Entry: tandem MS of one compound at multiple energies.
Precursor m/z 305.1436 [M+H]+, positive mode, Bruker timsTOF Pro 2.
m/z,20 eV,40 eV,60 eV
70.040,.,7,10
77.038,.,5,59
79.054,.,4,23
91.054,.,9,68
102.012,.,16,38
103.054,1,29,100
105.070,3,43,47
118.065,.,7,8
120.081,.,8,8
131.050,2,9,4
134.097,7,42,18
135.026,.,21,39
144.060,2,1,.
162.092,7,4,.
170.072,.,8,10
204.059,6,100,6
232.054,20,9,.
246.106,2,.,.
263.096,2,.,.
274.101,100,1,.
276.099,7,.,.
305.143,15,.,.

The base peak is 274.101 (C14H16N3OS+) when the collision energy is low and 103.054 (C8H7+) when it is high.
1. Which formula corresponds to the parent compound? C15H20N4OS
2. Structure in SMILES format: CNC(=O)C(Cc1ccccc1)Sc1nncn1C(C)C
